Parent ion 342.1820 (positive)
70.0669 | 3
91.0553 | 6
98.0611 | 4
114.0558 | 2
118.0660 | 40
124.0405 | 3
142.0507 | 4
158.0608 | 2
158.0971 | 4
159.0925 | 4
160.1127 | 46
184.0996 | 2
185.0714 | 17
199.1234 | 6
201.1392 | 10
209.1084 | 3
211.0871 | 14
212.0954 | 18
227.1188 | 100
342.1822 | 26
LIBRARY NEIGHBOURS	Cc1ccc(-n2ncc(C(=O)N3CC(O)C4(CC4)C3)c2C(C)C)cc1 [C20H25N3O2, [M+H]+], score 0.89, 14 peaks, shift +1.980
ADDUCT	[M+H]+
NEUTRAL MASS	341.1739
FORMULA	C19H23N3O3
PRECURSOR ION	C19H24N3O3+
GROUPS	carboxylic acid; amide; benzene ring; pyrrolidine; pyrazole
SMILES	Cc1ccc(-n2ncc(C(=O)N3CCC(C(=O)O)C3)c2C(C)C)cc1
NAME	1-[1-(4-methylphenyl)-5-(propan-2-yl)-1H-pyrazole-4-carbonyl]pyrrolidine-3-carboxylic acid
INSTRUMENT	Bruker timsTOF Pro 2
COLLISION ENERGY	40 eV
CCS	184.9
